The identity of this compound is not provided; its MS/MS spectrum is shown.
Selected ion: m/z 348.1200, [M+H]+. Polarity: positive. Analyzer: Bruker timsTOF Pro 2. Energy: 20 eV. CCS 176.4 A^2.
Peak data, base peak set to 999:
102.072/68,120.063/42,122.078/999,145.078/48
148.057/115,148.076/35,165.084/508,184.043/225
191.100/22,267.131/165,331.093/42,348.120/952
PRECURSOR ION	C14H20F2N3O3S+
FRAGMENTS	267.131 C14H17F2N2O+, 165.084 C6H11F2N2O+, 148.057 C6H8F2NO+, 122.078 C5H10F2N+, 102.072 C5H9FN+
FORMULA	C14H19F2N3O3S
GROUPS	sulfonamide, urea, benzene ring, pyrrolidine
SMILES	CC(NC(=O)N1CCCC1C(F)F)c1cccc(S(N)(=O)=O)c1
